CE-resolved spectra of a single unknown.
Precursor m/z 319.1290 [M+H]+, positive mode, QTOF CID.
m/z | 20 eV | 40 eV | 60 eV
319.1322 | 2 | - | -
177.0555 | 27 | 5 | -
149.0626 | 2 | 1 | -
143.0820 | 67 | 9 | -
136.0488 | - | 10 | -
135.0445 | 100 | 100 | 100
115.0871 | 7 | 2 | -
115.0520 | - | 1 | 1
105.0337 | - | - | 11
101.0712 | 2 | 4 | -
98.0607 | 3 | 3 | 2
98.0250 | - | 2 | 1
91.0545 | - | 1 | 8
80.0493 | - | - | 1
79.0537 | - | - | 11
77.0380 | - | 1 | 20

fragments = 177.0555 C10H9O3+, 143.0820 C6H11N2O2+, 135.0445 C8H7O2+, 105.0337 C7H5O+, 79.0537 C6H7+, 77.0380 C6H5+
formula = C16H18N2O5
smiles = CCN(C(=O)CCc1ccc2c(c1)OCO2)C1CC(=O)NC1=O
